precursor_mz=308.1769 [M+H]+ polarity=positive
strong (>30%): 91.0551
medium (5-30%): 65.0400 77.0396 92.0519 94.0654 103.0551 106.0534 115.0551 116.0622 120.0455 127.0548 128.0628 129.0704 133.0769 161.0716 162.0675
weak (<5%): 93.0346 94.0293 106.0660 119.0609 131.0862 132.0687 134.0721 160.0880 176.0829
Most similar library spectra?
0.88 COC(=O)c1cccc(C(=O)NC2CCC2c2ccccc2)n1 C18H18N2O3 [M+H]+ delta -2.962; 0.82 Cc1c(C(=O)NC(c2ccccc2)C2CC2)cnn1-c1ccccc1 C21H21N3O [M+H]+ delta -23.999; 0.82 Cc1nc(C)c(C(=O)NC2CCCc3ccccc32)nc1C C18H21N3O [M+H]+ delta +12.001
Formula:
C19H21N3O
Top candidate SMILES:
Cc1ncc(C(=O)NCC2CC2c2ccccc2)c(C2CC2)n1
Name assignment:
4-cyclopropyl-2-methyl-N-{[(1R,2R)-2-phenylcyclopropyl]methyl}pyrimidine-5-carboxamide
Instrument:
Bruker timsTOF Pro 2
CE:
60 eV
